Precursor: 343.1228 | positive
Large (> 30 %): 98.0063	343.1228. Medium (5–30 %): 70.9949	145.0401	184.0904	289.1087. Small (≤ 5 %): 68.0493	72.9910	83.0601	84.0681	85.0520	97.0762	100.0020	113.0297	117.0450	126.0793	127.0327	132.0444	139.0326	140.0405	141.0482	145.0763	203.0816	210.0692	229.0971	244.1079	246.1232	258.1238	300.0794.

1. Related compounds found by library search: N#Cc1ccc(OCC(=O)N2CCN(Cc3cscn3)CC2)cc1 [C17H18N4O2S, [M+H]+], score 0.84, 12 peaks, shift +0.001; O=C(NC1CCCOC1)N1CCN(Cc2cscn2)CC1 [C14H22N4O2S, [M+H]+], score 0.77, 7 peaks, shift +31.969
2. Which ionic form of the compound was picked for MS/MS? [M+H]+
3. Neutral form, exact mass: 342.1150
4. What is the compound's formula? C17H18N4O2S
5. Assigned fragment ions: 246.1232 C13H16N3O2+; 203.0816 C11H11N2O2+; 184.0904 C8H14N3S+; 145.0401 C8H5N2O+; 127.0327 C5H7N2S+; 126.0793 C6H10N2O+; 98.0063 C4H4NS+; 84.0681 C4H8N2+
6. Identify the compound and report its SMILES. N#Cc1ccccc1OCC(=O)N1CCN(Cc2cscn2)CC1
7. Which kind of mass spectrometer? Bruker timsTOF Pro 2
8. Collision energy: stepped 20/40/60 eV
9. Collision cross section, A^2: 177.9
